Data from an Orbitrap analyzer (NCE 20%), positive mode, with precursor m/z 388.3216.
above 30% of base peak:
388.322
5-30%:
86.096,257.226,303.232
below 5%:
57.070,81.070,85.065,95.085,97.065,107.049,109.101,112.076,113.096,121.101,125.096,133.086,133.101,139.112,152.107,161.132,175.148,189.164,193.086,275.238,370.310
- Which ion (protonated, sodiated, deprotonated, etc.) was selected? [M+H-H2O]+
- MONOISOTOPIC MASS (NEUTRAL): 405.3243
- So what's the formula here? C25H43NO3
- Losses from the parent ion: C5H11N (piperidine) to 303.232
- Rings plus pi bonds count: 5
- Substructure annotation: amide, piperidine, long alkyl chain
- Structure, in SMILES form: CCCCCC=CC(CCCCCCCC=CC=CC(=O)N1CCCCC1)OO
